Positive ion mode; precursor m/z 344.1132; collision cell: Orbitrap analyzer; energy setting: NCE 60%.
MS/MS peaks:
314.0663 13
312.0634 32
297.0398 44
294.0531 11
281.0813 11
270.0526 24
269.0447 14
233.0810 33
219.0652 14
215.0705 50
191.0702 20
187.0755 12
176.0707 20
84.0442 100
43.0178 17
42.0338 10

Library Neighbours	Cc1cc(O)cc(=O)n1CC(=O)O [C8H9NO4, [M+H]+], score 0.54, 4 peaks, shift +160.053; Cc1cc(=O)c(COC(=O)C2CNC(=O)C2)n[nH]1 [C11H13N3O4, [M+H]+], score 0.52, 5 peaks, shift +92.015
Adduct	[M+H]+
Formula	C18H17NO6
Np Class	Polyketides / Aromatic polyketides / Usnic acid and derivatives
Smiles	O=C1C(=C(C)N)C(=O)C=C2Oc3c(C(C)=O)c(O)c(C)c(O)c3C12C
Name	Usenamine A
Reported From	Dolichousnea longissima
